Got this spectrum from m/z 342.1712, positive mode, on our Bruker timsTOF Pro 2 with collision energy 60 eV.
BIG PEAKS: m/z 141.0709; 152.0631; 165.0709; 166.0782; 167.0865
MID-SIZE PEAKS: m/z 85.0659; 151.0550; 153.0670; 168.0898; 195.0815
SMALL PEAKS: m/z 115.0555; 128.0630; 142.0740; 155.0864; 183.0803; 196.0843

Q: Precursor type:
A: [M+H]+
Q: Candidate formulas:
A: C11H28N5O3PS (-3.3 ppm), C20H23NO4 (+3.6 ppm), C12H28ClN5O2S (-3.8 ppm), C13H28FN3O2S2 (+9.5 ppm); 40 CHNOPSFCl formulas within 10 ppm
Q: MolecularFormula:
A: C20H23NO4
Q: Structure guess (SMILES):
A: O=C(O)C(CNC(=O)C1CCCCO1)Cc1ccc2ccccc2c1
Q: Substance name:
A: 2-[(naphthalen-2-yl)methyl]-3-[(oxan-2-yl)formamido]propanoic acid
